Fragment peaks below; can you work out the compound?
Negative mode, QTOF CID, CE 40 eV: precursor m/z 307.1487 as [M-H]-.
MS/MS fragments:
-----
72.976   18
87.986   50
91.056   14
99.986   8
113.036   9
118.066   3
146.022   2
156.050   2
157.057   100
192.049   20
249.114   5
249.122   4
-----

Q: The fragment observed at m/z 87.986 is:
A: C2H2NOS-
Q: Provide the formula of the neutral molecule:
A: C16H24N2O2S
Q: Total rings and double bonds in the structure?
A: 6
Q: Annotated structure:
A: CC(C)(C)C(Cc1ccccc1)NC(=O)CSCC(N)=O
